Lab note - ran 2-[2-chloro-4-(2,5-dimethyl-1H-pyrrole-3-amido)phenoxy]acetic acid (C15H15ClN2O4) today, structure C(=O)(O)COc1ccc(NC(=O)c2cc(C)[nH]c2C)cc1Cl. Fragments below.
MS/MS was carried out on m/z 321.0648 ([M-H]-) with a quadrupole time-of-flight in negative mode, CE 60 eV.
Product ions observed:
s (> 30 %)	167.986 [C7H3ClNO2-] / 94.066 [C6H8N-] / 132.008 [C7H2NO2-]
m (5–30 %)	140.998 / 142.006 [C6H5ClNO-] / 89.003 [C6HO-]
w (≤ 5 %)	139.989 [C6H3ClNO-]
Collision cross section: 164.4
